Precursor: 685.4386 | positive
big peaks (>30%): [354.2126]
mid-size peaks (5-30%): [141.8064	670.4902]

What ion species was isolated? [2M+Na]+. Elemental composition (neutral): C19H29N3O2. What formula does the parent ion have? C38H58N6NaO4+. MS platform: Bruker timsTOF Pro 2. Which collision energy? 40 eV. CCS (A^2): 261.3.
